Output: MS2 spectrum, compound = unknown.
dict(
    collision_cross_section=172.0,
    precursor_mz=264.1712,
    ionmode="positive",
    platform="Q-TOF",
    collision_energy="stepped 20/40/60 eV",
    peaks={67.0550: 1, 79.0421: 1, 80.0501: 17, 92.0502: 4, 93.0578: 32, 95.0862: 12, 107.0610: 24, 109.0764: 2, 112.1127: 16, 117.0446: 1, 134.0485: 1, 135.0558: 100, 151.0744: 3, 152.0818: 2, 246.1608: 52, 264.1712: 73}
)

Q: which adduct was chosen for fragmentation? [M+H]+. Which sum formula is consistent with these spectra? C14H21N3O2. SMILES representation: C1CCCC(O)(CNC(=O)NCc2ccncc2)C1.
